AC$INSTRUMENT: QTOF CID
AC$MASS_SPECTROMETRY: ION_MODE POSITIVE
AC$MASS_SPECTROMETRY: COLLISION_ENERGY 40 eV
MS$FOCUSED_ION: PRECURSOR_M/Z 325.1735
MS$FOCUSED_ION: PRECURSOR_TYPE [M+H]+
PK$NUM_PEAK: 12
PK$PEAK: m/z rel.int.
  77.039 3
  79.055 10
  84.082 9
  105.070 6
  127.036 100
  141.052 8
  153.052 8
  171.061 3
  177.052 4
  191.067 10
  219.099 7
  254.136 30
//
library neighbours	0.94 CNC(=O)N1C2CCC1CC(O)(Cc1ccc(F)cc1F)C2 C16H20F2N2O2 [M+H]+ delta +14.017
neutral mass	324.1649
formula	C17H22F2N2O2
precursor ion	C17H23F2N2O2+
diagnostic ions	84.082 = tetrahydropyridinium (piperidine type)
smiles	c1(CC2(O)CC3CCC(C2)N3C(=O)NCC)ccc(F)cc1F
